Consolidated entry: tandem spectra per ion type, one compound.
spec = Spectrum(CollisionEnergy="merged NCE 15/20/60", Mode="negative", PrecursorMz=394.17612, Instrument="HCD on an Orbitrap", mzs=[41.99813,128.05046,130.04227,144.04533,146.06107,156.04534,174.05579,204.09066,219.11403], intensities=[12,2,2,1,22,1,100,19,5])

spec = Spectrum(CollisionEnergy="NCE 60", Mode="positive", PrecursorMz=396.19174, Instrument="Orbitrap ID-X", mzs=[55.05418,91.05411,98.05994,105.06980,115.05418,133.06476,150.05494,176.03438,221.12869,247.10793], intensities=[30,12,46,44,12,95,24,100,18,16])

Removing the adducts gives 395.1834 from 394.17612 as [M-H]-, 395.1845 from 396.19174 as [M+H]+.
Based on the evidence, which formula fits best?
C22H25N3O4
Top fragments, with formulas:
from the [M-H]- precursor, 219.11403 C12H15N2O2-; 204.09066 C11H12N2O2-; 174.05579 C10H8NO2-; 146.06107 C9H8NO-; 41.99813 CNO-
Top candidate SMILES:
COc1ccc(C(=O)N2CCCC2)cc1NC(=O)NC1c2ccccc2CC1O
